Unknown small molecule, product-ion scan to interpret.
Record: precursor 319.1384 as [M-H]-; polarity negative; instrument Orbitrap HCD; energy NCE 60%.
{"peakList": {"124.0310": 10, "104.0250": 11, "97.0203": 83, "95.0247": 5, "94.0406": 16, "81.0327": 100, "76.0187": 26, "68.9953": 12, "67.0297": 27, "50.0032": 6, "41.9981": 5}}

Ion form [M-H]-; neutral M computed as 319.1384 + 1.0073 = 320.1457.
Exam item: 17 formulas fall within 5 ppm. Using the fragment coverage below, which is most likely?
C13H19F3N4O2 -1.0 ppm, 100%
C16H18F2N4O +2.5 ppm, 96%
C16H21FN4S -4.4 ppm, 93%
Annotation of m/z 68.9953 as CF3- requires C13H19F3N4O2; C16H18F2N4O cannot supply it.
Top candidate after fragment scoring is C13H19F3N4O2 at -1.0 ppm with RDBE 5.
Product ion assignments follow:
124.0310 C5H3FN3-, loss of C8H15F2NO2
104.0250 C5H2N3-, loss of C8H16F3NO2
95.0247 C4H3N2O-, loss of C9H15F3N2O
94.0406 C4H4N3-, loss of C9H14F3NO2
81.0327 C3H3N3-, loss of C10H15F3NO2
76.0187 C5H2N-, loss of C8H16F3N3O2
68.9953 CF3-, loss of C12H18N4O2
67.0297 C3H3N2-, loss of C10H15F3N2O2
50.0032 C3N-, loss of C10H18F3N3O2
Output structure CC1(C)CC(NC(=O)Nc2cnn(CC(F)(F)F)c2)CCO1, formula C13H19F3N4O2.
